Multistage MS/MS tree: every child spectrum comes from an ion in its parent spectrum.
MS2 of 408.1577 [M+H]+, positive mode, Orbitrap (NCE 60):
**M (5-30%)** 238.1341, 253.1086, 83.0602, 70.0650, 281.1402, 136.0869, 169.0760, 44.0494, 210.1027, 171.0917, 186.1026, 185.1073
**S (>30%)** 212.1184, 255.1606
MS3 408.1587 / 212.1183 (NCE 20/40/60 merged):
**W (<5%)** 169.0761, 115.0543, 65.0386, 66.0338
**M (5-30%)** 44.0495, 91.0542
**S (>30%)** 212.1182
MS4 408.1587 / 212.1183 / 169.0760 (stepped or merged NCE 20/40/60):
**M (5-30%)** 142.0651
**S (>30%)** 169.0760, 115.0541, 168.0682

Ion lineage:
C22H23ClN5O+, minus C9H9ClN2O gives C13H14N3+, minus C2H5N gives C11H9N2+
Formula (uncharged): C22H22ClN5O. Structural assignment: c1ccc(C)c(-c2ccc(N3CCN(C(=O)Nc4ccccc4Cl)CC3)nn2)c1.
